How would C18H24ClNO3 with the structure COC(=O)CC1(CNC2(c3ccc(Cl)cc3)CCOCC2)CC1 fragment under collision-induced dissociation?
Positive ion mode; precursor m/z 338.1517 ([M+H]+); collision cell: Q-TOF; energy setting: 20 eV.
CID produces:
195.057 / 100 "C11H12ClO+", 144.102 / 55 "C7H14NO2+", 127.076 / 17 "C7H11O2+", 125.015 / 9 "C7H6Cl+", 165.047 / 8 "C10H10Cl+", 177.047 / 6 "C11H10Cl+"
151.031 / 4 "C9H8Cl+", 167.026 / 4 "C9H8ClO+", 85.066 / 4 "C5H9O+", 139.031 / 3 "C8H8Cl+", 338.153 / 3 "C18H25ClNO3+"
Collision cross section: 178.1
